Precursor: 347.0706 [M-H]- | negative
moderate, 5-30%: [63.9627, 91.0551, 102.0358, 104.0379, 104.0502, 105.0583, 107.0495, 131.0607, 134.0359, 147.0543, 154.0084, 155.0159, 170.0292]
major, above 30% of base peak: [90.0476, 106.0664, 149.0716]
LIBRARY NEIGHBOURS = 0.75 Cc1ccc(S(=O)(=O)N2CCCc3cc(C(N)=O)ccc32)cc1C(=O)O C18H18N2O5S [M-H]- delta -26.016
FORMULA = C16H16N2O5S
GROUPS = carboxylic acid; amide; aniline nitrogen; sulfonamide; benzene ring
SMILES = Cc1cc(S(=O)(=O)N(C)c2ccc(C(N)=O)cc2)ccc1C(=O)O
NAME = 4-[(4-carbamoylphenyl)(methyl)sulfamoyl]-2-methylbenzoic acid
INSTRUMENT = Bruker timsTOF Pro 2
COLLISION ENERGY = 60 eV
CCS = 169.7
